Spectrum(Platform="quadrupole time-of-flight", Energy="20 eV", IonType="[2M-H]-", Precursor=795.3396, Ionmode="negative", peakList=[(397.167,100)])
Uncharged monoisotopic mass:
398.1743
Proposed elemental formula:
C24H22N4O2
Best-matching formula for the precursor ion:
C48H43N8O4-
